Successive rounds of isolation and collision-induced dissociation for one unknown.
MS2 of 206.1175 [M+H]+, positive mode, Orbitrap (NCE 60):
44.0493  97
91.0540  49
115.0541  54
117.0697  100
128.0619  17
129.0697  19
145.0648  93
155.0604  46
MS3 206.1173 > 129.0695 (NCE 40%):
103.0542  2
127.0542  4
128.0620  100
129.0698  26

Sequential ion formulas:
C12H16NO2+ -(C2H7NO2)-> C10H9+
Elemental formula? C12H15NO2. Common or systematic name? 1-methyl-4-phenylpyrrolidine-3-carboxylic acid. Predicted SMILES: CN1CC(C(=O)O)C(c2ccccc2)C1.
